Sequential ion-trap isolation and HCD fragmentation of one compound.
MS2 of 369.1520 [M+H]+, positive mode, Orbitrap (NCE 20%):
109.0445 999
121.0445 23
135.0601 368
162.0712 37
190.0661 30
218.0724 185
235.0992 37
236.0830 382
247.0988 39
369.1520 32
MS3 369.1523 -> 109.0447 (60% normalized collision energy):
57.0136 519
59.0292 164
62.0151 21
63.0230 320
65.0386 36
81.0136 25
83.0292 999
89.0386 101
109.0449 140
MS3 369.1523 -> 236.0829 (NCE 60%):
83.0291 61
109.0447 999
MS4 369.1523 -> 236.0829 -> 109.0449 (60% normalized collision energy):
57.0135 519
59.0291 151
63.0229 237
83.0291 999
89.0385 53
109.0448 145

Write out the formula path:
C20H19F2N4O+ -(C13H13FN4O)-> C7H6F+
C20H19F2N4O+ -(C6H9F2N)-> C14H10N3O+
Formula	C20H18F2N4O
Smiles	Cc1c(C(=O)NC2CC2c2cccc(F)c2)nnn1Cc1ccc(F)cc1
